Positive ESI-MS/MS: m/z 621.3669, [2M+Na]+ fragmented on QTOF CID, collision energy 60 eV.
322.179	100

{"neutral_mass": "299.1885", "formula": "C19H25NO2"}
